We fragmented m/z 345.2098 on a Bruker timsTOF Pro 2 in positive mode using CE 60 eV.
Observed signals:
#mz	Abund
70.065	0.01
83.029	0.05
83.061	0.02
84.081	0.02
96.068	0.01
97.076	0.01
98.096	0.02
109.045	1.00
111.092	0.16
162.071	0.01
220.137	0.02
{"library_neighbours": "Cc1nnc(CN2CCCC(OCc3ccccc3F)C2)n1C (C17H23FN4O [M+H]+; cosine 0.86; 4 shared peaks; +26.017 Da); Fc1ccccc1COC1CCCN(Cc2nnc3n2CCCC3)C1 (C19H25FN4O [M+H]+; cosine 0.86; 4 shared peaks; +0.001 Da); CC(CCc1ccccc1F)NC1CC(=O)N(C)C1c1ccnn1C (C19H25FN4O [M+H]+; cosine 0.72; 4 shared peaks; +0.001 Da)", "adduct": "[M+H]+", "formula": "C19H25FN4O", "smiles": "CC1CN(Cc2ccc(F)cc2)CCN1C(C)c1nc(C2CC2)no1"}
